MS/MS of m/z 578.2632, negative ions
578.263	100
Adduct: [M-H]-
Formula: C30H38ClN7O3
Instrument: Orbitrap ID-X
Collision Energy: 20% (normalized)
